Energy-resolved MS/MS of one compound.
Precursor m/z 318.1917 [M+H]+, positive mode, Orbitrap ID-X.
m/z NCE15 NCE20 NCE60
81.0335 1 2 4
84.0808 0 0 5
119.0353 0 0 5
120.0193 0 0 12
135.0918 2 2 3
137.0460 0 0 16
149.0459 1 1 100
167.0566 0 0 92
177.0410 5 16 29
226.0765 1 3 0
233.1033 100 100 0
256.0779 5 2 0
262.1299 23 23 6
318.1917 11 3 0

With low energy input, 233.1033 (C11H13N4O2+) is the prominent product ion; with high energy input, 149.0459 (C6H5N4O+) is.
1. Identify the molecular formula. C16H23N5O2
2. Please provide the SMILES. CC(C)(C)n1ncc2c(=O)n(CC(=O)NC3CCCC3)cnc21
